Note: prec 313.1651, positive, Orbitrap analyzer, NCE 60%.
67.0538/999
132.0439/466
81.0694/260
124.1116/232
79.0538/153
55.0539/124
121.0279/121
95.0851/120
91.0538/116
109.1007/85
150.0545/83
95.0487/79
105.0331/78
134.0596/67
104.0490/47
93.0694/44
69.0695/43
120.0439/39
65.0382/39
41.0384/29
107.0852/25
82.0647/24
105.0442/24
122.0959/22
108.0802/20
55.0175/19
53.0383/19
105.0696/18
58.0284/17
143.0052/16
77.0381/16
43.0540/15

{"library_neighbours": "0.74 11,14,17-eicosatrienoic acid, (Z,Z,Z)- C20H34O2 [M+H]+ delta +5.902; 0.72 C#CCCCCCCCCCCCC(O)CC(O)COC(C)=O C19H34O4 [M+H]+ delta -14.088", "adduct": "[M+H]+", "candidate_formulas": "C12H21ClN8 (+0.2 ppm), C14H26F2O3S (+2.4 ppm), C17H20N4O2 (-2.6 ppm), C11H25ClN4O4 (+4.5 ppm); 16 CHNOPSFCl formulas within 5 ppm", "formula": "C17H20N4O2", "fragments": "124.1116 C8H14N+, 81.0694 C6H9+, 67.0538 C5H7+", "groups": "amide; benzene ring", "smiles": "O=C(Cn1nnc2ccccc2c1=O)NCCC1=CCCCC1"}
